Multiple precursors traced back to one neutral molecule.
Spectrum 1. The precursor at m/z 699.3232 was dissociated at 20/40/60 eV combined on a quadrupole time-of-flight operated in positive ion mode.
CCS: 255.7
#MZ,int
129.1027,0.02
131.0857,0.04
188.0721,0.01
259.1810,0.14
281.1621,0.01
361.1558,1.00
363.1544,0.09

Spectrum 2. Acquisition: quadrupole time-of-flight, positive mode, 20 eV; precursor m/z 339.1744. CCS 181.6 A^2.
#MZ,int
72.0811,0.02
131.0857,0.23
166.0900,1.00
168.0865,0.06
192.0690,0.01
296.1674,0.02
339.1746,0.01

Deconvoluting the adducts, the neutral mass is 338.1670 from 699.3232 as [2M+Na]+; 338.1671 from 339.1744 as [M+H]+.
Q: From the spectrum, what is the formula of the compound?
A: C17H26N2O3S
Q: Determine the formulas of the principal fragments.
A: from the [2M+Na]+ precursor, 361.1558 C17H26N2NaO3S+; 131.0857 C10H11+
Q: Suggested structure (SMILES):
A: CCN(C(=O)NCc1ccc2c(c1)CCC2)C(C)CS(C)(=O)=O
Q: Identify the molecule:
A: 1-[(2,3-dihydro-1H-inden-5-yl)methyl]-3-ethyl-3-(1-methanesulfonylpropan-2-yl)urea
